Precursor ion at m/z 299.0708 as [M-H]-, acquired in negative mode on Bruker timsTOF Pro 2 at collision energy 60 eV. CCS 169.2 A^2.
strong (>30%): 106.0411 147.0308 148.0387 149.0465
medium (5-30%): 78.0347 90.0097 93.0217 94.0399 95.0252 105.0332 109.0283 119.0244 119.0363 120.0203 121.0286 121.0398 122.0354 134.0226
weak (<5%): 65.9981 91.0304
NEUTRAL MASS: 300.0778
FORMULA: C15H13ClN4O
PRECURSOR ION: C15H12ClN4O-
FRAGMENTS: 148.0387 C6H4N4O-; 147.0308 C6H3N4O-; 106.0411 C5H4N3-
NAME: N-(5-chloro-2,3-dihydro-1H-inden-1-yl)-3-methyl-[1,2]oxazolo[5,4-d]pyrimidin-4-amine
SMILES: Cc1noc2ncnc(NC3CCc4cc(Cl)ccc43)c12
